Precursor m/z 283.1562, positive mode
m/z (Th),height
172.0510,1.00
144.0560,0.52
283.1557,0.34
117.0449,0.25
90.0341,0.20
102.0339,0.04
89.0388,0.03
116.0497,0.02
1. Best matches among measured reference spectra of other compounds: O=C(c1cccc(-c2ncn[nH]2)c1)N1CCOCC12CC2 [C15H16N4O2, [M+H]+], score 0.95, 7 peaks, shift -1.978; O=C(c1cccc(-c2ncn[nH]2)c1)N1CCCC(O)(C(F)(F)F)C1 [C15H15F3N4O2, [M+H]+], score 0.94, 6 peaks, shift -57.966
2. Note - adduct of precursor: [M+H-H2O]+
3. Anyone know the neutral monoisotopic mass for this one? 300.1586
4. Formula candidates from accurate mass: C16H20N4O2 (+2.9 ppm), C11H21ClN8 (+5.7 ppm), C11H18F2N8 (-9.2 ppm); 25 CHNOPSFCl formulas within 10 ppm
5. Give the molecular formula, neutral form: C16H20N4O2
6. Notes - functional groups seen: amide, alcohol, benzene ring
7. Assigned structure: CC(C)(O)CN(C(=O)c1ccc(-c2ncn[nH]2)cc1)C1CC1
8. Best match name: N-cyclopropyl-N-(2-hydroxy-2-methylpropyl)-4-(1H-1,2,4-triazol-5-yl)benzamide
9. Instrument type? Bruker timsTOF Pro 2
10. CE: 20/40/60 eV combined
11. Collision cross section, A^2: 167.7
